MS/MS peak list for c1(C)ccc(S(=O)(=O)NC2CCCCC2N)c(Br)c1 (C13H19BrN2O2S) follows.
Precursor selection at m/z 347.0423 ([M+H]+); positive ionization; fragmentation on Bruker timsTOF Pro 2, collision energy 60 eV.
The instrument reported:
strong (>30%): 168.9656 [C7H6Br+] 90.0465 [C7H6+] 89.0388 [C7H5+] 81.0700 [C6H9+]
medium (5-30%): 79.0548 [C6H7+] 98.0965 [C6H12N+] 196.9714 184.9594
weak (<5%): 78.0463 [C6H6+] 77.0390 [C6H5+] 110.0187 [C6H6S+] 156.9646 [C6H6Br+] 232.9238
Collision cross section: 170.5
